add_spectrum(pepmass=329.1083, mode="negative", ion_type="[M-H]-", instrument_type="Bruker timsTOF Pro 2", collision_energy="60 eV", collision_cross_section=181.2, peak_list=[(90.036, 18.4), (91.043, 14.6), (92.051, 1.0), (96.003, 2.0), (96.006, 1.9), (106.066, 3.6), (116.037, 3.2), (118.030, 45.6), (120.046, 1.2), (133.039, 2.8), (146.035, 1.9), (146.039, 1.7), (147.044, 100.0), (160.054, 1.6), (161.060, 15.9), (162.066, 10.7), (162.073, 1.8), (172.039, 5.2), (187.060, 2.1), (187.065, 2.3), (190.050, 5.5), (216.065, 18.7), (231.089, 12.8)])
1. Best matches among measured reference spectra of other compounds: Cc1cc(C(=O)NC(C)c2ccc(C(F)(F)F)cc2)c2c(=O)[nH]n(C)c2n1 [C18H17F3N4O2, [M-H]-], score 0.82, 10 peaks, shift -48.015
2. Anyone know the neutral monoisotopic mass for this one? 330.1150
3. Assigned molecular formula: C16H18N4O2S
4. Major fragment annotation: 216.065 C10H8N4O2-, 190.050 C8H6N4O2-, 162.066 C8H8N3O-
5. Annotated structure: Cc1cc(C(=O)NC(C)Cc2cccs2)c2c(=O)[nH]n(C)c2n1
